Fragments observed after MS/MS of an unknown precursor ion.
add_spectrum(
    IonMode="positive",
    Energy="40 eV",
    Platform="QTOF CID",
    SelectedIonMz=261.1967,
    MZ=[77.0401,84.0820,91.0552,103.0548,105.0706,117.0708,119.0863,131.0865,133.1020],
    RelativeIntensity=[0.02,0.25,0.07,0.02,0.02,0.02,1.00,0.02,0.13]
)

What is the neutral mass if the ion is [M+H]+? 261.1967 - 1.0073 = 260.1894 Da.
Candidates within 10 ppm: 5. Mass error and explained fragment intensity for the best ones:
C16H24N2O +2.2 ppm, 100%
C13H25FN2O2 -2.2 ppm, 99%
C14H29O2P -4.2 ppm, 0%
C9H21FN8 +8.1 ppm, 26%
Equal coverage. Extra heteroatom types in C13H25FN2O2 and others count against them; C16H24N2O stands (+2.2 ppm, RDBE 6).
The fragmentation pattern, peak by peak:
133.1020 C10H13+, loss of C6H12N2O
119.0863 C9H11+, loss of C7H14N2O
91.0552 C7H7+, loss of C9H18N2O; benzyl/tropylium
84.0820 C5H10N+, loss of C11H15NO; tetrahydropyridinium (piperidine type)
The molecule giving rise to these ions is Cc1ccc(CCC(=O)N2CCC(N)CC2)c(C)c1 (C16H24N2O).
